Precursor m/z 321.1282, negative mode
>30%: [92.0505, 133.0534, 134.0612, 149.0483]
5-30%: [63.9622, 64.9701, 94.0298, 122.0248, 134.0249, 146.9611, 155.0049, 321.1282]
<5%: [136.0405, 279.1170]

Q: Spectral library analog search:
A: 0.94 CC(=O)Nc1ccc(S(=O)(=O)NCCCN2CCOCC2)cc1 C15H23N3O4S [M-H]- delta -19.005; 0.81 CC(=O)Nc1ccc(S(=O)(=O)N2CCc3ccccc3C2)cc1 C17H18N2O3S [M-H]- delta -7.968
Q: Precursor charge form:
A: [M-H]-
Q: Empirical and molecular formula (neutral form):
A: C16H22N2O3S
Q: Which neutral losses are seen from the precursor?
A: C2H2O (ketene) to 279.1170
Q: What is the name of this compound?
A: N-(4-{[(bicyclo[2.2.1]hept-2-ylmethyl)amino]sulfonyl}phenyl)acetamide
Q: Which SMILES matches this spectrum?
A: O=S(=O)(NCC1CC2CCC1C2)c1ccc(NC(C)=O)cc1
Q: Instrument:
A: Orbitrap ID-X
Q: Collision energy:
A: 60% (normalized)
